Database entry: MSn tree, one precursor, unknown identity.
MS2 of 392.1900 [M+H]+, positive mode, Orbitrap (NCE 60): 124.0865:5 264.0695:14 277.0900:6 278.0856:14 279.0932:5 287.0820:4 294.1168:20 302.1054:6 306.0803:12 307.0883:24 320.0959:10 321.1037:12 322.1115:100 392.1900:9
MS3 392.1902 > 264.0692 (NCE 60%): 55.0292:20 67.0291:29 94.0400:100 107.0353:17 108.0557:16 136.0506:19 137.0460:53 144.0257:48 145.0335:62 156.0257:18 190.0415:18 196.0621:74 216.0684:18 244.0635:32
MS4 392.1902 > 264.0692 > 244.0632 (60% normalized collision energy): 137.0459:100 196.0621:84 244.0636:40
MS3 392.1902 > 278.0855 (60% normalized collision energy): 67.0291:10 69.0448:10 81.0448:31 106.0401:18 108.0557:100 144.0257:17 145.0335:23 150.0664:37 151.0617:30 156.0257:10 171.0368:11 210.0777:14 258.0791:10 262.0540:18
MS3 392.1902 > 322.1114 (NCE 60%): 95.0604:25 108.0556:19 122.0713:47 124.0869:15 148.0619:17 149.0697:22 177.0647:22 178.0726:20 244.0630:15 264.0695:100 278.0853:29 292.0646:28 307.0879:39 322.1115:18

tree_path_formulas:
C19H24F2N5O2+ -(C8H16O)-> C11H8F2N5O+ -(FH)-> C11H7FN5O+
C19H24F2N5O2+ -(C7H14O)-> C12H10F2N5O+
C19H24F2N5O2+ -(C5H10)-> C14H14F2N5O2+
{"formula": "C19H23F2N5O2", "class": "Organoheterocyclic compounds / Pteridines and derivatives", "name": "BI-D1870", "smiles": "CC(C)CCN1c2nc(Nc3cc(F)c(O)c(F)c3)ncc2N(C)C(=O)C1C"}
